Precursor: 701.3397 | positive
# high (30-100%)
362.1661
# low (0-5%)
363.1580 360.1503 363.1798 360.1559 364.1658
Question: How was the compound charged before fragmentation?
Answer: [2M+Na]+
Question: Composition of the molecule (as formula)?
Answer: C17H23F2N3O2
Question: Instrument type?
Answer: Bruker timsTOF Pro 2
Question: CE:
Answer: 20 eV
Question: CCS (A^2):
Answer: 260.5
